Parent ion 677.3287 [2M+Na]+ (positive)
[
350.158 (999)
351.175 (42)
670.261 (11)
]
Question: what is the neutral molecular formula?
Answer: C17H21N5O2
Question: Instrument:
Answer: Bruker timsTOF Pro 2
Question: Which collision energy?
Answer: 20/40/60 eV combined
Question: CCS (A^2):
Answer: 268.5
